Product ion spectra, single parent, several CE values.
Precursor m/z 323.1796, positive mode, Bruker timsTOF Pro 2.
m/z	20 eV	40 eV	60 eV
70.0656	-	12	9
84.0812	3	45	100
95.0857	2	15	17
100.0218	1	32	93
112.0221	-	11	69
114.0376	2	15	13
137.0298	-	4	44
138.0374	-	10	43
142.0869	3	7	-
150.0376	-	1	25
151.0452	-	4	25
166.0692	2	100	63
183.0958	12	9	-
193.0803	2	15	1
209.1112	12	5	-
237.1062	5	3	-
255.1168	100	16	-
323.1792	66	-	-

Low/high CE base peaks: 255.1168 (C12H19N2O2S+) / 84.0812 (C5H10N+).
What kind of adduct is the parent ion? [M+H]+. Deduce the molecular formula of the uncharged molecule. C17H26N2O2S. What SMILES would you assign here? Cc1csc(C2CCCCN2C(=O)C(C)OC2CCCC2)n1. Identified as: 2-(cyclopentyloxy)-1-[2-(4-methyl-1,3-thiazol-2-yl)piperidin-1-yl]propan-1-one.
